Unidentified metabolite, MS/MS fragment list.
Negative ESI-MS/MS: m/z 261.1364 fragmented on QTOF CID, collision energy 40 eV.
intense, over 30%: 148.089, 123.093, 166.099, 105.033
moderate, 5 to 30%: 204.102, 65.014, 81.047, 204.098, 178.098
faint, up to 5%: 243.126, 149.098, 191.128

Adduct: [M-H]-
Formula: C13H18N4O2
Groups: amide; pyrazole; alkyne
Smiles: C#CCC(NC(=O)c1cc(CC(C)C)n[nH]1)C(N)=O
